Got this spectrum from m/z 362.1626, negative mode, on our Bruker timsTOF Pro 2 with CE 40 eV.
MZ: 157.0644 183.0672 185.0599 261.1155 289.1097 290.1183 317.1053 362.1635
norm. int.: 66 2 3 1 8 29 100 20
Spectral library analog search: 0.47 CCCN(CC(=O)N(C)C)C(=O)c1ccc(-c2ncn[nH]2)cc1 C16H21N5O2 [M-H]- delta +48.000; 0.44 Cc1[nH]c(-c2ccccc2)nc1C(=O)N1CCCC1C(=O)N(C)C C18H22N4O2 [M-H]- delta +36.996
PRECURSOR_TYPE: [M-H]-
Which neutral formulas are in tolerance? C20H21N5O2 (+1.0 ppm), C12H25F4N5OS (-4.7 ppm), C14H25F4NO5 (+8.2 ppm), C12H28F2N3O5P (-9.9 ppm); 56 CHNOPSFCl formulas within 10 ppm
Which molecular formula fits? C20H21N5O2
Peak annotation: 317.1053 C18H13N4O2-; 289.1097 C17H13N4O-
What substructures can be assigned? amide; benzene ring
SMILES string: Cc1nnc(-c2ccc(C(=O)Nc3ccc(CC(=O)N(C)C)cc3)cc2)[nH]1
